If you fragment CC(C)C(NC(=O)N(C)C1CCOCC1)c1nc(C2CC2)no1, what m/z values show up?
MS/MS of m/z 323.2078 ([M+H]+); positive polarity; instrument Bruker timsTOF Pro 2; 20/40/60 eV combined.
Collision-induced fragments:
67.055,8 C5H7+
72.081,2 C4H10N+
83.049,100 C5H7O+
85.065,20 C5H9O+
109.040,6 C5H5N2O+
116.107,43 C6H14NO+
142.087,17 C7H12NO2+
180.114,5 C9H14N3O+
208.109,20 C10H14N3O2+
323.208,8 C16H27N4O3+
